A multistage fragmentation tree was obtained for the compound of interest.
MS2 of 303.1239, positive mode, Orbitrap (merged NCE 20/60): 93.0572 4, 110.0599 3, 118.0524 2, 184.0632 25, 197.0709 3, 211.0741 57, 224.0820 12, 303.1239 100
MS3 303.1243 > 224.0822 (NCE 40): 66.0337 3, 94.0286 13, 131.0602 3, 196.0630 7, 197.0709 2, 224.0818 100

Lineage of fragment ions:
C18H15N4O+ -(C5H5N)-> C13H10N3O+
- What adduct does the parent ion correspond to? [M+H]+
- Which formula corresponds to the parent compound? C18H14N4O
- Propose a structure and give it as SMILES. c1ccc(CNc2ccc(-c3nc4ncccc4o3)cc2)nc1
- What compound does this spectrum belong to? 4-([1,3]oxazolo[4,5-b]pyridin-2-yl)-N-(pyridin-2-ylmethyl)aniline
